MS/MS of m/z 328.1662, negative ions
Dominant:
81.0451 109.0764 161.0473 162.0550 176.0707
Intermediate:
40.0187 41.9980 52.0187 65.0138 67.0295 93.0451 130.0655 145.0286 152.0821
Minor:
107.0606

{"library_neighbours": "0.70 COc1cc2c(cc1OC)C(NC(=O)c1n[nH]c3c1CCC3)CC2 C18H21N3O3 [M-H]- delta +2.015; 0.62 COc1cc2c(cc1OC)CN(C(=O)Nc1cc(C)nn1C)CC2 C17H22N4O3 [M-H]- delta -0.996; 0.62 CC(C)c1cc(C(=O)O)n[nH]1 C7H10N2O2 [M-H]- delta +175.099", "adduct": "[M-H]-", "formula": "C18H23N3O3", "diagnostic_ions": "41.9980 = cyanate", "smiles": "O(C)c1cc2c(cc1OC)C(NC(=O)c1cc(C(C)C)[nH]n1)CC2", "instrument": "Orbitrap ID-X", "collision_energy": "NCE 60"}
